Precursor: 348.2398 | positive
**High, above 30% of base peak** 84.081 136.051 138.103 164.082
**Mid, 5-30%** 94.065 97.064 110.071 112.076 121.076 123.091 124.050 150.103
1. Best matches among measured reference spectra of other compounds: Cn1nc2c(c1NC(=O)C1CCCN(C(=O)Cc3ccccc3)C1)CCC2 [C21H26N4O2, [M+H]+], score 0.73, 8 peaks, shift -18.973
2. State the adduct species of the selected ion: [M+H]+
3. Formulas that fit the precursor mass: C18H29N5O2 (+1.1 ppm), C16H34N3O3P (-3.6 ppm), C17H34ClN3O2 (-4.1 ppm), C13H29F4N5O (+4.9 ppm), C18H34FNO2S (+8.9 ppm); 13 CHNOPSFCl formulas within 10 ppm
4. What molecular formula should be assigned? C18H29N5O2
5. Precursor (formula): C18H30N5O2+
6. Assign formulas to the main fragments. 164.082 C8H10N3O+; 150.103 C8H12N3+; 138.103 C7H12N3+; 136.051 C6H6N3O+; 112.076 C6H10NO+; 97.064 C6H9O+; 94.065 C6H8N+; 84.081 C5H10N+
7. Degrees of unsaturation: 7
8. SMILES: Cc1c(C2CC2)n[nH]c1NC(=O)C1CCCN(C(=O)NCC(C)C)C1
9. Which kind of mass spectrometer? Bruker timsTOF Pro 2
10. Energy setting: 60 eV
11. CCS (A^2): 187.6
